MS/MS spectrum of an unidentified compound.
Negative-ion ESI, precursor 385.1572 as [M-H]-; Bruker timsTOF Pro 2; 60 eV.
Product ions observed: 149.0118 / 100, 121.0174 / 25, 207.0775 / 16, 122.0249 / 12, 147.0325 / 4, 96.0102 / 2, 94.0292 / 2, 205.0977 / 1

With [M-H]- as the ion type, we get M = 385.1572 + 1.0073 = 386.1645.
Candidates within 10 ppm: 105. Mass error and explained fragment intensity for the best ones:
C21H23FN2O4 +0.8 ppm, 100%
C18H24F2N2O5 -2.2 ppm, 100%
C24H22N2O3 +3.7 ppm, 100%
Fragments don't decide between C21H23FN2O4 and C24H22N2O3 here. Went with C21H23FN2O4 (+0.8 ppm, RDBE 11).
Taking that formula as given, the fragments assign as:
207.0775 C10H11N2O3-, loss of C11H11FO
149.0118 C7H3NO3-, loss of C14H19FNO
147.0325 C8H5NO2-, loss of C13H17FNO2
122.0249 C6H4NO2-, loss of C15H18FNO2
121.0174 C6H3NO2-, loss of C15H19FNO2
Fragment-to-structure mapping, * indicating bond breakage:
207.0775 *N(*)CC(=O)Nc1ccc2c(c1)OCCO2
The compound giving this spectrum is N-{[(2,3-dihydro-1,4-benzodioxin-6-yl)carbamoyl]methyl}-N-ethyl-3-(4-fluorophenyl)propanamide, C21H23FN2O4, SMILES CCN(CC(=O)Nc1ccc2c(c1)OCCO2)C(=O)CCc1ccc(F)cc1.
